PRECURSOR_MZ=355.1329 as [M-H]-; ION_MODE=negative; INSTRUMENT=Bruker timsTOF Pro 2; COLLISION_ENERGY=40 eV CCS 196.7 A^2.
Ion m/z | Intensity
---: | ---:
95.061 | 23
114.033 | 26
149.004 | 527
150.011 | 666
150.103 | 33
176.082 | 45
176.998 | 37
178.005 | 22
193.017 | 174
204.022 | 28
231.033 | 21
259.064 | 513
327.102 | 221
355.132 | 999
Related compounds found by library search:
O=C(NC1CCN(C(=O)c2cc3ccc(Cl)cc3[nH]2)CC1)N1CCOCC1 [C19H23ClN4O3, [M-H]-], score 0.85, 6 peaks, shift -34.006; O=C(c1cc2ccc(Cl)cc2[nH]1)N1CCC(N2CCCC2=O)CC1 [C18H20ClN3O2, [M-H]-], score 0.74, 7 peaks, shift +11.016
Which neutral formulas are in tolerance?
C19H21ClN4O (-0.6 ppm), C16H27ClF2O2S (+3.8 ppm), C22H17FN4 (-10.0 ppm); 77 CHNOPSFCl formulas within 10 ppm
Give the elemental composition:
C19H21ClN4O
Main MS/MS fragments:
259.064 C14H12ClN2O-, 150.011 C8H5ClN-, 149.004 C8H4ClN-
Moieties:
amide, benzene ring, indole, piperidine, imidazole, aryl chloride
Structure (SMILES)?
CCn1ccnc1C1CCCCN1C(=O)c1cc2cc(Cl)ccc2[nH]1
What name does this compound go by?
5-chloro-2-[2-(1-ethyl-1H-imidazol-2-yl)piperidine-1-carbonyl]-1H-indole
